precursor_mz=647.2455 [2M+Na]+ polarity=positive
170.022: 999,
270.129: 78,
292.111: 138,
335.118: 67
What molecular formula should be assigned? C18H17FN2O2. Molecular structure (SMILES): CC12CC(NC(=O)N1Cc1ccccc1F)c1ccccc1O2. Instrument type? Bruker timsTOF Pro 2. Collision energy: 60 eV. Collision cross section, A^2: 240.8.
